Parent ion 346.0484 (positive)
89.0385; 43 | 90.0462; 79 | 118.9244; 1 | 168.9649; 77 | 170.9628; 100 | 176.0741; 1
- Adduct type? [M+H]+
- MONOISOTOPIC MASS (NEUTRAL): 345.0398
- Molecular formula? C14H20BrNO2S
- MS2 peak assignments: 168.9649 C7H6Br+, 90.0462 C7H6+, 89.0385 C7H5+
- functional_groups: sulfone; tertiary amine; benzene ring; aryl bromide
- SMILES: S1(=O)(=O)CCC(N(CCC)Cc2ccc(Br)cc2)C1
- Instrument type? Bruker timsTOF Pro 2
- Energy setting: 60 eV
- Collision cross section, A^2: 170.6
